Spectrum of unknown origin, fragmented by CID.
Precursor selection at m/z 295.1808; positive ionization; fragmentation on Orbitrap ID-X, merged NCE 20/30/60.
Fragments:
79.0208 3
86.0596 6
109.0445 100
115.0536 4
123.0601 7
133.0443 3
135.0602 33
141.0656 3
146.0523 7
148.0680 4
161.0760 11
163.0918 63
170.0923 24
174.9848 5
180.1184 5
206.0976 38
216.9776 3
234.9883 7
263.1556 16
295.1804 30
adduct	[M+H]+
formula	C16H23FN2O2
smiles	COCC(C)NC(=O)N1CCC(Cc2ccc(F)cc2)C1
